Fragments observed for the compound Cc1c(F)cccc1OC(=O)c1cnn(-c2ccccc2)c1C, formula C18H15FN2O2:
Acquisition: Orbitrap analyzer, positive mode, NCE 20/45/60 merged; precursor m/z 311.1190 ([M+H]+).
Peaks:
+++ >30%: [109.045 [C7H6F+], 311.120 [C18H16FN2O2+]]
++ 5-30%: [83.029 [C5H4F+], 91.054 [C7H7+], 118.065, 157.076 [C10H9N2+], 158.084 [C10H10N2+], 159.092 [C10H11N2+], 185.071 [C11H9N2O+]]
+ <5%: [95.049, 130.065, 137.051, 203.082 [C11H11N2O2+], 267.130 [C17H16FN2+]]
